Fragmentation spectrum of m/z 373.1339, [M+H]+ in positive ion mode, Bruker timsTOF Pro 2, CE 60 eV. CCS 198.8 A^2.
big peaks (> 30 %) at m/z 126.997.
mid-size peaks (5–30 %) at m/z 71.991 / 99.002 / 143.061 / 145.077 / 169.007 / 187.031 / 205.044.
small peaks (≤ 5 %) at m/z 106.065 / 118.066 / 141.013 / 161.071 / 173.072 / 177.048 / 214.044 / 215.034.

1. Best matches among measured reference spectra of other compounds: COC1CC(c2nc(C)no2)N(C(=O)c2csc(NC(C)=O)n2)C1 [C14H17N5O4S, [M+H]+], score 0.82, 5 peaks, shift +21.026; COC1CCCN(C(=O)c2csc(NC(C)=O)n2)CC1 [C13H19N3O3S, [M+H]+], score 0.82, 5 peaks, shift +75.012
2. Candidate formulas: C18H20N4O3S (+2.7 ppm), C24H21O2P (-3.5 ppm), C12H21N8O2PS (+5.5 ppm), C18H17FN4O4 (+8.7 ppm), C12H25FN4O4S2 (-9.4 ppm); 112 CHNOPSFCl formulas within 10 ppm
3. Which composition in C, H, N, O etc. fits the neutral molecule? C18H20N4O3S
4. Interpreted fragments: 169.007 C6H5N2O2S+; 126.997 C4H3N2OS+; 99.002 C3H3N2S+
5. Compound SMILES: N(C(=O)c1csc(NC(C)=O)n1)c1cc(C(=O)NCC2CC2)ccc1C
